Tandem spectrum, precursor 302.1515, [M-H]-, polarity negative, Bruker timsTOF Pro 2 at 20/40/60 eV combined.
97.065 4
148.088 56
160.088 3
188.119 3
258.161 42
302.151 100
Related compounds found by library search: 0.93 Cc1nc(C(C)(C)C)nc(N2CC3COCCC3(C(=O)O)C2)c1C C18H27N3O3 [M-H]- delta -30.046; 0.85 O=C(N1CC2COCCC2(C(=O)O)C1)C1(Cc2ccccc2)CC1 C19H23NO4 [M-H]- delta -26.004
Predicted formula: C16H21N3O3
What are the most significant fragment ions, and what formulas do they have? 258.161 C15H20N3O-; 148.088 C8H10N3-; 97.065 C6H9O-
What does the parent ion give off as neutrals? CO2 (carbon dioxide) to 258.161
Tentative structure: Cc1cc(N2CC3COCCC3(C(=O)O)C2)nc(C2CC2)n1
